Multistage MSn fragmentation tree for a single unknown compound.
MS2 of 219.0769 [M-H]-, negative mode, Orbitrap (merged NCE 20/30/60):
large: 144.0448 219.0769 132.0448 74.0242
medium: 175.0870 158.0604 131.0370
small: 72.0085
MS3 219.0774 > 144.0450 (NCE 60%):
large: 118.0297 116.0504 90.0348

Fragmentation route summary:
C11H11N2O3- -(C2H5NO2)-> C9H6NO-
1. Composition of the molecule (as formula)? C11H12N2O3
2. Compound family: Indoles and derivatives / Tryptamines and derivatives
3. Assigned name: 5-hydroxy-L-tryptophan
4. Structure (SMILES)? NC(Cc1c[nH]c2ccc(O)cc12)C(=O)O
